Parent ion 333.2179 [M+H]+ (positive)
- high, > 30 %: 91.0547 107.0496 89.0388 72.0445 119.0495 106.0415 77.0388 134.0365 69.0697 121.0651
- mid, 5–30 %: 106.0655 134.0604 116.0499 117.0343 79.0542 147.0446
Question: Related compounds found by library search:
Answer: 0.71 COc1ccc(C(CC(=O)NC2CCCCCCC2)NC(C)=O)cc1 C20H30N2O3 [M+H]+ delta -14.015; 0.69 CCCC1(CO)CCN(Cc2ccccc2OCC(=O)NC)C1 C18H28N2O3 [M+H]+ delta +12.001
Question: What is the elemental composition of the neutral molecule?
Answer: C19H28N2O3
Question: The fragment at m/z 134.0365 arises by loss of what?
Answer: C11H23N2O
Question: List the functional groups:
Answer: amide; benzene ring; long alkyl chain
Question: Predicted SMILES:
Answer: CN(C(=O)COc1ccc(CC(N)=O)cc1)C1CCCCCCC1
Question: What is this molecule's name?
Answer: 2-[4-(carbamoylmethyl)phenoxy]-N-cyclooctyl-N-methylacetamide
Question: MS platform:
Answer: Bruker timsTOF Pro 2
Question: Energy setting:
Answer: 60 eV
Question: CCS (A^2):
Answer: 190.5
